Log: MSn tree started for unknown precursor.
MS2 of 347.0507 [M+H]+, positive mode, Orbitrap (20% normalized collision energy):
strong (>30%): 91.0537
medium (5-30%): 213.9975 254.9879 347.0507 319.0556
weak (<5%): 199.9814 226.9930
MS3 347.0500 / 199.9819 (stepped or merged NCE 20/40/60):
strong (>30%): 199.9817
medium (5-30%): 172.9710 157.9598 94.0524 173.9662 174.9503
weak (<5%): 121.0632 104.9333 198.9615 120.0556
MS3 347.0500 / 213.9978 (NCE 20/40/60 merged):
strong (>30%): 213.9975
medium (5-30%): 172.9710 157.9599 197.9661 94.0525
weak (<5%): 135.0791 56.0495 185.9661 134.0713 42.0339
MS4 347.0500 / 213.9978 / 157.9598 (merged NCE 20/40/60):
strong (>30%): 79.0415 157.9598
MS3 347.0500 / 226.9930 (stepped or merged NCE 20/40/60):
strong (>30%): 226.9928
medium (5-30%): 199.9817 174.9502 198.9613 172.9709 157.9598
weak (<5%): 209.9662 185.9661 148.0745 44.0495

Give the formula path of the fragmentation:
C15H16BrN4O+, minus C9H9NO gives C6H7BrN3+
C15H16BrN4O+, minus C8H7NO gives C7H9BrN3+, minus C2H4N2 gives C5H5BrN+
C15H16BrN4O+, minus C8H8O gives C7H8BrN4+
{"formula": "C15H15BrN4O", "smiles": "O=C1CN(c2ncc(Br)cn2)CCN1Cc1ccccc1"}
